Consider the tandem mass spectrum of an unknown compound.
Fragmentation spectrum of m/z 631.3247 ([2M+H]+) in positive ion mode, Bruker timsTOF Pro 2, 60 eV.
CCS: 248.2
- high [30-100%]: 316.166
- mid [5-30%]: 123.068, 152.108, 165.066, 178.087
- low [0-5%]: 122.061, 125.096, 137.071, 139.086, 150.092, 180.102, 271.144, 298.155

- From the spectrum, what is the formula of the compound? C17H21N3O3
- Report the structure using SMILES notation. o1nc(C(=O)NCc2cc(C)[nH]c(=O)c2)c2c1CCC(C)(C)C2
